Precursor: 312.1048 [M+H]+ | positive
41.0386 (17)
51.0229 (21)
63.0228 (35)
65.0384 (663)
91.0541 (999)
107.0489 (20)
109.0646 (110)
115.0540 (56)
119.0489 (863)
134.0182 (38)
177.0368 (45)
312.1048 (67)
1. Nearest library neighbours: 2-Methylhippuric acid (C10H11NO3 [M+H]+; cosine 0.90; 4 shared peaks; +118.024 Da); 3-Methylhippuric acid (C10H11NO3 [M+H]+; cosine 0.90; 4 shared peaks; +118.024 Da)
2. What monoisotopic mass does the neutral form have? 311.0980
3. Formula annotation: C18H17NO2S
4. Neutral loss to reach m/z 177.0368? C8H9NO
5. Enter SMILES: s1c(CCNC(=O)c2ccccc2C)ccc1-c1ccoc1
6. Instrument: Orbitrap ID-X, MSn scans merged into one pseudo-MS2
7. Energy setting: NCE 15/20/40/60 merged
